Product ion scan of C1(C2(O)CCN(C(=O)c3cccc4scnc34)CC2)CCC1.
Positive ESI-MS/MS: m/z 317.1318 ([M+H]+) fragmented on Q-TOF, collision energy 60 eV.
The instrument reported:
| m/z | rel. int. | ion |
|---|---|---|
| 77.039 | 4 | C6H5+ |
| 90.035 | 4 |  |
| 92.980 | 3 |  |
| 106.997 | 9 |  |
| 134.007 | 100 | C7H4NS+ |
| 152.017 | 2 |  |
| 162.002 | 92 | C8H4NOS+ |
| 162.013 | 12 |  |
Collision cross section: 259.3
